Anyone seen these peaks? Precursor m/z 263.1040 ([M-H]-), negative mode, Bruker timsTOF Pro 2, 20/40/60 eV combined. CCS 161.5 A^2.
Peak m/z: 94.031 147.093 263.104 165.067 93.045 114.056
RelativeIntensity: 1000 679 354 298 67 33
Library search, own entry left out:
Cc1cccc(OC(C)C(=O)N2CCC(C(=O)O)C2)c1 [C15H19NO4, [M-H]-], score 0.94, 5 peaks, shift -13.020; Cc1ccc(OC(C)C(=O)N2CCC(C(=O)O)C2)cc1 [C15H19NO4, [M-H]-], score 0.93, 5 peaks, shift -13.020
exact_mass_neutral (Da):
264.1110
Candidate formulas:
C13H16N2O4 (+1.0 ppm), C14H12N6 (-4.0 ppm), C8H17ClN6O2 (+4.3 ppm), C13H16F4O (-9.3 ppm); 17 CHNOPSFCl formulas within 10 ppm
What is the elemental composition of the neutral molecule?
C13H16N2O4
Translate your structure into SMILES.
C1(C(=O)O)CCN(C(=O)C(C)Oc2cccnc2)C1
